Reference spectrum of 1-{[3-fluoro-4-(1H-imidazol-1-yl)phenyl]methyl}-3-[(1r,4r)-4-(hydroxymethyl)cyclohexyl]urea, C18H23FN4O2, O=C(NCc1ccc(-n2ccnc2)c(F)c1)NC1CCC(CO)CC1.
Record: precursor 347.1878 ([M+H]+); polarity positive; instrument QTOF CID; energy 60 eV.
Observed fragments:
strong (>30%): 176.0751 [C10H9FN2+] 218.0731 [C11H9FN3O+]
medium (5-30%): 148.0564 156.0690 162.0596 [C9H7FN2+] 175.0673 [C10H8FN2+] 192.0941 [C10H11FN3+]
weak (<5%): 128.0501 155.0610 163.0670 [C9H8FN2+]
